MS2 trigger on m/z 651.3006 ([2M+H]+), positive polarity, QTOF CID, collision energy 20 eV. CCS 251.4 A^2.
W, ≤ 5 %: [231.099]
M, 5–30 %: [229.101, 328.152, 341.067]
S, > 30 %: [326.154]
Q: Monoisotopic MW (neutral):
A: 325.1460
Q: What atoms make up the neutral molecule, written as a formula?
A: C15H23N3O3S
